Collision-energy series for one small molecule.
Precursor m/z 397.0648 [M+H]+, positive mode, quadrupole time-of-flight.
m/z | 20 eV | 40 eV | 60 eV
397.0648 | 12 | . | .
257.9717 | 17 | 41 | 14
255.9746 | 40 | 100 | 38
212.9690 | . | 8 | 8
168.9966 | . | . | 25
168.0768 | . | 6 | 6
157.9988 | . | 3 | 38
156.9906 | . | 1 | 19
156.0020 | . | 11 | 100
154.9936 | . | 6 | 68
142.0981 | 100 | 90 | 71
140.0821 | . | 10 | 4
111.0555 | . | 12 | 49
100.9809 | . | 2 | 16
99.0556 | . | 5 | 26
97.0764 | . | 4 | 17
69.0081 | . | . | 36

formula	C15H14ClFN6O2S
smiles	O=C(Nc1nnc(-c2ccc(Cl)cc2F)s1)N1CCN2C(=O)NCC2C1
